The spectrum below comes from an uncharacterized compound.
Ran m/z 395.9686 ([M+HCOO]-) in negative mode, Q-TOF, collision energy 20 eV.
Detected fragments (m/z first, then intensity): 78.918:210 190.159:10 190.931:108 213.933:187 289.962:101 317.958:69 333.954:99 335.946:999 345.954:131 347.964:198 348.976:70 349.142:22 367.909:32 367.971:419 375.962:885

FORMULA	C15H8BrF2NO2
GROUPS	imide, benzene ring, aryl fluoride, aryl bromide
SMILES	O=C1Cc2ccccc2C(=O)N1c1c(F)cc(Br)cc1F
